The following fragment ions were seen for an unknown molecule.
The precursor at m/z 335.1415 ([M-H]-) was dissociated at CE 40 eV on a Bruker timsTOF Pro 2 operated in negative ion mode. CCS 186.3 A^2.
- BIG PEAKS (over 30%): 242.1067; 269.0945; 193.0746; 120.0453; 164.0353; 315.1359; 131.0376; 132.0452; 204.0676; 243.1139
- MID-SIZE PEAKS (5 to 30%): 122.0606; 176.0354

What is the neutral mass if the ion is [M-H]-? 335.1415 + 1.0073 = 336.1488 Da.
Entry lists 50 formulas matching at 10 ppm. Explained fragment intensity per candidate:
C17H21FN2O4 +0.7 ppm, 100%
C10H21FN8O2S -1.3 ppm, 100%
C15H23F3N2OS +1.4 ppm, 100%
Rather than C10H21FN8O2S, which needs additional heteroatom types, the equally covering C17H21FN2O4 is selected (+0.7 ppm, RDBE 8).
Interpreting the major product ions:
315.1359 C17H19N2O4-, loss of hydrogen fluoride (FH)
176.0354 C9H6NO3-, loss of C8H14FNO
132.0452 C8H6NO-, loss of C9H14FNO3
131.0376 C8H5NO-, loss of C9H15FNO3
122.0606 C7H8NO-, loss of C10H12FNO3
120.0453 C7H6NO-, loss of C10H14FNO3
Parts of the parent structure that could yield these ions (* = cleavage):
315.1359 *c1cc(C)c(C(=O)OCC)cc1NC(=O)C1CCN(C)C(=O)C1
Answer: C17H21FN2O4, CCOC(=O)c1cc(NC(=O)C2CCN(C)C(=O)C2)c(F)cc1C
